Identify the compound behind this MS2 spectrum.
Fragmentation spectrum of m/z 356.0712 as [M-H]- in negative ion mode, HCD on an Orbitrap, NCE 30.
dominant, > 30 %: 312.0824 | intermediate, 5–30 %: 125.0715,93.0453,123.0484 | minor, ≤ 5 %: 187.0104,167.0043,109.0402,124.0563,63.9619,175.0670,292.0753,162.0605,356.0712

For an [M-H]- ion, the uncharged species has mass 356.0712 + 1.0073 = 357.0785 Da.
60 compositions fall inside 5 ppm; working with C14H16FN3O5S (-2.8 ppm; RDBE 8).
Fragment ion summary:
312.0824 C13H15FN3O3S-, loss of carbon dioxide (CO2)
187.0104 C7H6FNO2S-, loss of C7H9N2O3
125.0715 C6H9N2O-, loss of C8H6FNO4S
93.0453 C5H5N2-, loss of C9H10FNO5S
Portions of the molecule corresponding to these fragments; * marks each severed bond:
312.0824 *c1c(C)ccc(F)c1NS(=O)(=O)c1cnn(CCOC)c1
187.0104 *c1c(C)ccc(F)c1NS(*)(=O)=O
125.0715 *c1cnn(CCOC)c1
93.0453 *CCn1cc(*)cn1
Confirmed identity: 3-fluoro-2-[1-(2-methoxyethyl)-1H-pyrazole-4-sulfonamido]-6-methylbenzoic acid, C14H16FN3O5S, COCCn1cc(S(=O)(=O)Nc2c(F)ccc(C)c2C(=O)O)cn1
